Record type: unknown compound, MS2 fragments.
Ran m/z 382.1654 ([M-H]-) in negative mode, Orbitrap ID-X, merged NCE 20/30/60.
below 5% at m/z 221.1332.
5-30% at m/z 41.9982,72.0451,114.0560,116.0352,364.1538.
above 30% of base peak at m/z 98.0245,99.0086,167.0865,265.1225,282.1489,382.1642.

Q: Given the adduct [M-H]-, what is the neutral mass? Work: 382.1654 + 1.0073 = 383.1727 Da.
36 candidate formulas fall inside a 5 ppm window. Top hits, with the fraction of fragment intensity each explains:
C12H23F2N7O5 -0.5 ppm, 100%
C16H26N5O4P +1.1 ppm, 100%
C22H25NO5 -1.6 ppm, 100%
C15H22FN7O4 +2.5 ppm, 100%
Candidate C22H25NO5 preferred (-1.6 ppm, RDBE 11); candidates such as C12H23F2N7O5 achieve the same coverage only with more heteroatom kinds.
Given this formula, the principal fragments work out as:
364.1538 C22H22NO4-, loss of water (H2O)
282.1489 C18H20NO2-, loss of C4H4O3
265.1225 C18H17O2-, loss of C4H7NO3
167.0865 C13H11-, loss of C9H13NO5
116.0352 C4H6NO3-, loss of C18H18O2
99.0086 C4H3O3-, loss of C18H21NO2
98.0245 C4H4NO2-, loss of C18H20O3
Q: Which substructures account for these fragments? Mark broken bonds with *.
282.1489 *NC(Cc1ccc(-c2ccccc2)cc1)CC(C)C(=O)O
265.1225 *C(Cc1ccc(-c2ccccc2)cc1)CC(C)C(=O)O
167.0865 *Cc1ccc(-c2ccccc2)cc1
116.0352 *NC(=O)CCC(=O)O
Taken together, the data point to Sacubitrilat (C22H25NO5; CC(CC(Cc1ccc(-c2ccccc2)cc1)NC(=O)CCC(=O)O)C(=O)O).
What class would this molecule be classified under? Benzene and substituted derivatives / Biphenyls and derivatives
